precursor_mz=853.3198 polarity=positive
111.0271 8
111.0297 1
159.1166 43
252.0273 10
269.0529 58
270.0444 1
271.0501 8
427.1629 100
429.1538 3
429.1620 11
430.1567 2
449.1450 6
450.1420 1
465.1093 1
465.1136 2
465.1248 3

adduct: [2M+H]+
formula: C22H26N4OS2
precursor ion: C44H53N8O2S4+
fragments: 159.1166 C12H15+, 111.0271 C6H7S+
groups: amide; thioether; benzene ring; thiophene
smiles: CC(NC(=O)CSc1nncn1CCc1cccs1)c1ccc2c(c1)CCCC2
instrument: Bruker timsTOF Pro 2
collision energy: stepped 20/40/60 eV
ccs: 286.3
